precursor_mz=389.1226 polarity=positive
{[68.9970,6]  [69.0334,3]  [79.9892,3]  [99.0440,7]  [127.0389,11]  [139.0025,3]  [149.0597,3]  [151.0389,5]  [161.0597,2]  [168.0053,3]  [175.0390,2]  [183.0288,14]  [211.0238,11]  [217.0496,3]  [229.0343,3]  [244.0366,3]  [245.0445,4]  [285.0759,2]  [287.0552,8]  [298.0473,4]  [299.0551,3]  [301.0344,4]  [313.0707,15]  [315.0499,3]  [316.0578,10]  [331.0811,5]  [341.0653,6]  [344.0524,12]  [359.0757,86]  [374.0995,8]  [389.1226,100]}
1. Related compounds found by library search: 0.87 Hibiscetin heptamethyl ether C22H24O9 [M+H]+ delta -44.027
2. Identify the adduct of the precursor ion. [M+H]+
3. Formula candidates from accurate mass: C12H24N2O10S (+0.4 ppm), C20H20O8 (-1.3 ppm), C15H29ClO5S2 (+2.1 ppm), C18H26Cl2N2OS (+2.7 ppm), C19H24ClF2O2P (-4.5 ppm); 82 CHNOPSFCl formulas within 5 ppm
4. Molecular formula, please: C20H20O8
5. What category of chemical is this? Phenylpropanoids and polyketides > Flavonoids
6. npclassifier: Shikimates and Phenylpropanoids; Flavonoids; Flavones
7. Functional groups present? phenol; methoxy; benzene ring
8. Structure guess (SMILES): COc1ccc(-c2cc(=O)c3c(OC)c(OC)c(OC)c(OC)c3o2)cc1O
9. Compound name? 3'-Demethylnobiletin
10. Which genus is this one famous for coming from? Citrus
11. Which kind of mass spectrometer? Orbitrap ID-X, MSn scans merged into one pseudo-MS2
12. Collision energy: merged NCE 20/40/45/60
